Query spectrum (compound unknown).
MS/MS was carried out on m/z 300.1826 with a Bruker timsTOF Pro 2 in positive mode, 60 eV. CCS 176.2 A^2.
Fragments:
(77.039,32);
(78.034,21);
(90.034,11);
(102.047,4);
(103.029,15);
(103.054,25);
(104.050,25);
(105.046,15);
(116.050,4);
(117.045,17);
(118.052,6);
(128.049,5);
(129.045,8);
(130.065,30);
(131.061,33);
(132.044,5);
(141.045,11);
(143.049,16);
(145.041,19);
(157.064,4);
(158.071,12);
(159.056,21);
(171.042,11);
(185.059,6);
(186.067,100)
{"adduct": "[M+H]+", "neutral_mass": "299.1746", "precursor_ion": "C16H22N5O+", "formula": "C16H21N5O", "smiles": "CC1CN(C)CCN1C(=O)c1cn(C)nc1-c1cccnc1"}
